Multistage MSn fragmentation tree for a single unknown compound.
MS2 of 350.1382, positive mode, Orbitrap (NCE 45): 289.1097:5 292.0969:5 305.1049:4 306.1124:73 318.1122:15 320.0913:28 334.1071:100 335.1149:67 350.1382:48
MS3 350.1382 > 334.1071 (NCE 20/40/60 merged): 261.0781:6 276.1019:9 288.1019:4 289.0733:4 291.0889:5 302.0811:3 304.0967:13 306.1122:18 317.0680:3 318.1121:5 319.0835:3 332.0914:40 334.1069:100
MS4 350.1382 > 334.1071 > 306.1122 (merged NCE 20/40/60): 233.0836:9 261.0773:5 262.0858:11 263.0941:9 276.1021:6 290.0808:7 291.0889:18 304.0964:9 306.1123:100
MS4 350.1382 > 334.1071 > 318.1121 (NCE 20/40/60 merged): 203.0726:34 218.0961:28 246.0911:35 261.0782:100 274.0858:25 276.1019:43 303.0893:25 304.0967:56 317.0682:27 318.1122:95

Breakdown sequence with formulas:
C21H20NO4+ -(CH4)-> C20H16NO4+ -(CO)-> C19H16NO3+
C21H20NO4+ -(CH4)-> C20H16NO4+ -(O)-> C20H16NO3+
Q: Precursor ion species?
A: [M]+
Q: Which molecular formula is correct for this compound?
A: C21H20NO4+
Q: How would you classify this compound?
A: Alkaloids and derivatives > Protoberberine alkaloids and derivatives
Q: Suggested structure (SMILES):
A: COc1ccc2c(C)c3[n+](cc2c1OC)CCc1cc2c(cc1-3)OCO2
Q: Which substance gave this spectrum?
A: 13-Methylberberine
